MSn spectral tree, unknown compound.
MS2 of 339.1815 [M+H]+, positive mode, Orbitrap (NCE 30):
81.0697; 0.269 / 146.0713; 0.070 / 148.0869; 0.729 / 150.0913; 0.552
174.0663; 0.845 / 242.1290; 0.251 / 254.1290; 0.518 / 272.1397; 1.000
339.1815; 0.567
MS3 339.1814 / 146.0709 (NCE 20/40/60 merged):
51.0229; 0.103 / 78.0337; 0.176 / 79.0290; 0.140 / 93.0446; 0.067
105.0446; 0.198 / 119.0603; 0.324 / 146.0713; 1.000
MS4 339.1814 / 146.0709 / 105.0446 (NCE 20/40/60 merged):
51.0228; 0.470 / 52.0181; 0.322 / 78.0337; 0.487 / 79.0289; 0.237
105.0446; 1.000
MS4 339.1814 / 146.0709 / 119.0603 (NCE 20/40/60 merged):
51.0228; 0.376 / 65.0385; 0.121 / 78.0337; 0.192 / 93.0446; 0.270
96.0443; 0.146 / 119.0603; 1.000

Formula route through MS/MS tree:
C19H23N4O2+, minus C11H15NO2 gives C8H8N3+, minus C2H3N gives C6H5N2+
C19H23N4O2+, minus C11H15NO2 gives C8H8N3+, minus CHN gives C7H7N2+
- Which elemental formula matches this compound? C19H22N4O2
- Tentative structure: Cc1nc2ccc(NC(=O)CC3(n4cccc4)CCOCC3)cc2[nH]1
- Compound: N-(2-methyl-1H-benzimidazol-6-yl)-2-[4-(1H-pyrrol-1-yl)tetrahydro-2H-pyran-4-yl]acetamide
